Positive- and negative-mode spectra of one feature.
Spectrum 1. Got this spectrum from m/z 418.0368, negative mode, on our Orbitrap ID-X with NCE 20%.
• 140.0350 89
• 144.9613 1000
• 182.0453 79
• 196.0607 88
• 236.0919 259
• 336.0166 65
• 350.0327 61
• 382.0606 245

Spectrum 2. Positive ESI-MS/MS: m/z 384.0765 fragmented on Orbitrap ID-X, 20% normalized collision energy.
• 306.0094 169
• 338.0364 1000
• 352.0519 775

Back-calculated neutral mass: 383.0674 from 418.0368 as [M+Cl]-; 383.0692 from 384.0765 as [M+H]+.
Formula	C18H19Cl2NO4
Fragments	from the [M+H]+ precursor, 306.0094 C15H10Cl2NO2+
Smiles	CCOC(=O)C1=C(C)NC(C)=C(C(=O)OC)C1c1cccc(Cl)c1Cl
Name	felodipine
